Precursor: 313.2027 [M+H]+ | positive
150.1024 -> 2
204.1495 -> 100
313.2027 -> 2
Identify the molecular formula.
C18H24N4O
Note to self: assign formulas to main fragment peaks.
204.1495 C12H18N3+
Translate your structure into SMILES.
CCc1cnc(N2CCCC(COc3ccnc(C)c3)C2)nc1
Instrument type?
Orbitrap ID-X
Which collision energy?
NCE 15
